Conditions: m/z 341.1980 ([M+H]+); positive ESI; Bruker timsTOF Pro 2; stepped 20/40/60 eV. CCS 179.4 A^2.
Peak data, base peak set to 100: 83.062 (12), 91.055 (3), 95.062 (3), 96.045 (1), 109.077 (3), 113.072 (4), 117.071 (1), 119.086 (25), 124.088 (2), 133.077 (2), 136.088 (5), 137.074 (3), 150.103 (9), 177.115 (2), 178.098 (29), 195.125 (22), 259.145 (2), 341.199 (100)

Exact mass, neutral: 340.1899. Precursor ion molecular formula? C19H25N4O2+. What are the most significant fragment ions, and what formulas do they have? 195.125 C9H15N4O+, 178.098 C9H12N3O+, 150.103 C8H12N3+, 136.088 C7H10N3+, 119.086 C9H11+, 113.072 C5H9N2O+, 95.062 C5H7N2+, 83.062 C4H7N2+. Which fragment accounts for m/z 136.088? C7H10N3+. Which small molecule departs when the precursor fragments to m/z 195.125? C10H10O. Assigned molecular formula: C19H24N4O2. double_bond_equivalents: 10. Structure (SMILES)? c1cc(C)cc(CC(=O)NC2CCC(=O)NC2c2cncn2C)c1C.
